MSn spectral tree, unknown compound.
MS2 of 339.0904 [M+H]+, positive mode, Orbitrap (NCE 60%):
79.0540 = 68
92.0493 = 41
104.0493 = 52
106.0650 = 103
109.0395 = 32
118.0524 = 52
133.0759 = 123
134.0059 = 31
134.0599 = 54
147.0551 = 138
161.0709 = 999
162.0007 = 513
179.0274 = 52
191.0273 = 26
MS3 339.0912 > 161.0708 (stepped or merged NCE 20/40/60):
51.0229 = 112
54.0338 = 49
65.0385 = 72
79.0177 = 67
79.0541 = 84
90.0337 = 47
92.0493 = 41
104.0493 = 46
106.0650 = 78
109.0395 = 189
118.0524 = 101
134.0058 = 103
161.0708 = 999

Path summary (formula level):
C17H15N4O2S+ -(C8H6N2OS)-> C9H9N2O+
{"formula": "C17H14N4O2S", "smiles": "o1c(CNC(=O)c2ccc3ncsc3c2)ccc1-c1ccnn1C"}
